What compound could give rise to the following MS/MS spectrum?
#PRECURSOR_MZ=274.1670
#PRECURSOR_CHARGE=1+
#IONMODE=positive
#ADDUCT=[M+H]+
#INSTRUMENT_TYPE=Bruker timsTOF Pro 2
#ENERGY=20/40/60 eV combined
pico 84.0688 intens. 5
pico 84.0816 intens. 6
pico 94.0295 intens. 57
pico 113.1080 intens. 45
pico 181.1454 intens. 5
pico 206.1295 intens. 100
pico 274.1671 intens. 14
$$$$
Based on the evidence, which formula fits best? C14H19N5O
In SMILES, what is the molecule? CCN1CCN(C(=O)c2cc[nH]c2)CC1c1ncc[nH]1
